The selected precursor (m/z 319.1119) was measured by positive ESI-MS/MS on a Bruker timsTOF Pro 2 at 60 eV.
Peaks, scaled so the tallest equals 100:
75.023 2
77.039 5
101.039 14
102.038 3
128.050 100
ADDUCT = [M+H]+
FORMULA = C16H18N2O3S
SMILES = CC1C(C)S(=O)(=O)CCN1C(=O)c1nccc2ccccc12
